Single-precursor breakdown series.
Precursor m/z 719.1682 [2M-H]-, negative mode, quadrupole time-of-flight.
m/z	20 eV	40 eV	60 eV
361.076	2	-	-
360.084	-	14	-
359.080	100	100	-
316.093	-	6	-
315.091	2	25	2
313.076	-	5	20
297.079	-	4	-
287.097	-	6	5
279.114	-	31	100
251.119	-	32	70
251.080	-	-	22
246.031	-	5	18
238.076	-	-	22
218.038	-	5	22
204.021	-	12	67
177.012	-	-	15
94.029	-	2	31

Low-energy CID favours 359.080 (C18H16ClN2O4-), whereas high-energy CID favours 279.114 (C17H15N2O2-).
1. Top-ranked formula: C18H17ClN2O4
2. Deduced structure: CC(C(=O)O)N(C(=O)c1ccc(Oc2ccncc2)c(Cl)c1)C1CC1
